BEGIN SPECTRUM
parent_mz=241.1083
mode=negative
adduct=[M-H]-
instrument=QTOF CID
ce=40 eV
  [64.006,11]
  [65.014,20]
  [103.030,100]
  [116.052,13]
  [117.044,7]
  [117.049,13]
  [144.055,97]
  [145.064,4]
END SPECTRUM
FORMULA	C13H14N4O
NAME	N-(cyclopropylmethyl)-5-(pyridin-4-yl)-1H-pyrazole-3-carboxamide
SMILES	O=C(NCC1CC1)c1cc(-c2ccncc2)[nH]n1
